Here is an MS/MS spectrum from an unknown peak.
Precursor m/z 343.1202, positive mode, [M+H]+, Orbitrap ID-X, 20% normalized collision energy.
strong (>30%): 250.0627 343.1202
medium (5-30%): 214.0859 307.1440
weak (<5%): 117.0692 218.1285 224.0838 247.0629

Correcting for [M+H]+, the parent compound comes out at 343.1202 - 1.0073 = 342.1129 Da.
Of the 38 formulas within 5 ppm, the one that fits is C19H19ClN2O2 (-1.7 ppm, RDBE 11).
The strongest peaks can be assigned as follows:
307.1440 C19H19N2O2+, loss of hydrogen chloride (ClH)
250.0627 C13H13ClNO2+, loss of C6H7N
214.0859 C13H12NO2+, loss of C6H8ClN
The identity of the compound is O=C(Nc1ccccc1)c1ccc(Cl)c(NC(=O)C2CCCC2)c1, formula C19H19ClN2O2.
